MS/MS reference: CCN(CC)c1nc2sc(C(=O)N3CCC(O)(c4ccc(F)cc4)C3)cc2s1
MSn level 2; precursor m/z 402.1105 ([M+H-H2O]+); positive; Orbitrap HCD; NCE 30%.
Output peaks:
239.0309: 100 C10H11N2OS2+
190.0663: 3 C11H9FNO+
175.0753: 8
162.0711: 28 C10H9FN+
126.0659: 5
